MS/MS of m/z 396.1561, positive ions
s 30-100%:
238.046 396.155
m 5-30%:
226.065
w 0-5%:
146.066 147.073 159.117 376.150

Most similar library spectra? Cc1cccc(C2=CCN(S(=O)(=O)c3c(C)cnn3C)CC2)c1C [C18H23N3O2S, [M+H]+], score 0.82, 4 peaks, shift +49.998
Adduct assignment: [M+H]+
Possible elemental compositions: C14H27ClN5O4P (-0.2 ppm), C19H23F2N3O2S (+2.3 ppm), C22H22FN3OS (+5.2 ppm), C20H24F2NO3P (+6.7 ppm), C16H19F2N7O3 (-7.4 ppm); 128 CHNOPSFCl formulas within 10 ppm
From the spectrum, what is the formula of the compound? C19H23F2N3O2S
Unsaturation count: 9
Which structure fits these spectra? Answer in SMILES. Cc1cc(C)cc(C2=CCN(S(=O)(=O)c3c(C(F)F)c(C)nn3C)CC2)c1
Instrument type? Bruker timsTOF Pro 2
Energy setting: 20 eV
CCS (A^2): 189.5
